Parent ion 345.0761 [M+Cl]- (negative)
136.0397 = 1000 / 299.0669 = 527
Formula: C16H14N4O3
Smiles: O=C(NCc1cnn2ccccc12)Nc1ccc2c(c1)OCO2
Instrument: Orbitrap ID-X
Collision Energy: NCE 20
